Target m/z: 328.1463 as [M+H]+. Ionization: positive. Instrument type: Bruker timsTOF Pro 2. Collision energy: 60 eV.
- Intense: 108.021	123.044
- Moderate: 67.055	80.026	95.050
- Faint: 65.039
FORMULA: C18H18FN3O2
SMILES: C1CN(c2cccc(F)c2C#N)CCN1C(=O)c1ccoc1CC
